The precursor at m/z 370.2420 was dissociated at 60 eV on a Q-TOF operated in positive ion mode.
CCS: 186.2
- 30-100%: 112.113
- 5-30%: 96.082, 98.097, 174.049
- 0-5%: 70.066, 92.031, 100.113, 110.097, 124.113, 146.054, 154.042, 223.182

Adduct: [M+H]+
Formula: C18H29F2N5O
Groups: tertiary amine; urea; piperidine; pyrazole
Smiles: CC1CCN(CC2CCCN(C(=O)Nc3cnn(CC(F)F)c3)C2)CC1
